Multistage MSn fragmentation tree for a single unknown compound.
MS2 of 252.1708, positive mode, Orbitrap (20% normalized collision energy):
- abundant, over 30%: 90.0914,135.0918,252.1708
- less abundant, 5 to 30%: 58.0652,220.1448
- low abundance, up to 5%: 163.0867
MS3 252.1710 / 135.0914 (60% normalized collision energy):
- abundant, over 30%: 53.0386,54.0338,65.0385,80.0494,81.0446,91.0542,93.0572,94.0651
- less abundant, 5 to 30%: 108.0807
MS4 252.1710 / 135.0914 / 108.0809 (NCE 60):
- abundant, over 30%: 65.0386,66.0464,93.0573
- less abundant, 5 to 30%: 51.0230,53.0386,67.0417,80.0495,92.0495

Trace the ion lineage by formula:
C13H22N3O2+, minus C5H11NO2 gives C8H11N2+, minus CHN gives C7H10N+
Q: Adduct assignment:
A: [M+H]+
Q: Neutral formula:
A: C13H21N3O2
Q: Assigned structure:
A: COCCN(C)C(=O)C1CC(C)Cc2cn[nH]c21
